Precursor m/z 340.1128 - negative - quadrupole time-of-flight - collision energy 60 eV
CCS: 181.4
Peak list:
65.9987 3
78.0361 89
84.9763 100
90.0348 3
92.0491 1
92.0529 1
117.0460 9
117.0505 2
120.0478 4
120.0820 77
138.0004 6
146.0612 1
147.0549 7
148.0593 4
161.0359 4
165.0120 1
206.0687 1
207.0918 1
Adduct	[M-H]-
Formula	C18H19N3O2S
Groups	amide, thioether, benzene ring, pyridine
Smiles	N1(C(=O)c2ccncc2)CSCC1C(=O)Nc1cccc(C)c1C
